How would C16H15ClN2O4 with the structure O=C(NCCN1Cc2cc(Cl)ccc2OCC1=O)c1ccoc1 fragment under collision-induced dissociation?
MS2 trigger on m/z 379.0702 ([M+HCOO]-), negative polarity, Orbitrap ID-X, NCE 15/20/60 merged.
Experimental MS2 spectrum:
strong (>30%): 44.998 291.054 [C14H12ClN2O3-]
medium (5-30%): 110.024 [C5H4NO2-] 333.064 [C16H14ClN2O4-]
weak (<5%): 41.998 [CNO-] 151.051 [C7H7N2O2-] 154.006 [C7H5ClNO-] 168.021 [C8H7ClNO-] 180.022 [C9H7ClNO-] 379.069
